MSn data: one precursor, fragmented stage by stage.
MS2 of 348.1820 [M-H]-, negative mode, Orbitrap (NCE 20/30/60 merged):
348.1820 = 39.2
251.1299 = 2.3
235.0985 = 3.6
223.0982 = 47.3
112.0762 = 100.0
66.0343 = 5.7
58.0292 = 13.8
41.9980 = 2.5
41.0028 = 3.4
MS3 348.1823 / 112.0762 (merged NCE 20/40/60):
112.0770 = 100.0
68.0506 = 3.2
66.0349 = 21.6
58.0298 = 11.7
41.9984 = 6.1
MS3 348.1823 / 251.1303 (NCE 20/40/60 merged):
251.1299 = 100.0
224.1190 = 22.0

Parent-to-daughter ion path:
C20H22N5O-, minus C14H12N4 gives C6H10NO-
C20H22N5O-, minus C5H7NO gives C15H15N4-
MolecularFormula:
C20H23N5O
Candidate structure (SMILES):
Cc1ccc(-c2nc3cnccn3c2NCCC(=O)NCC2CC2)cc1
What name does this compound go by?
N-(CYCLOPROPYLMETHYL)-3-{[2-(4-METHYLPHENYL)IMIDAZO[1,2-A]PYRAZIN-3-YL]AMINO}PROPANAMIDE
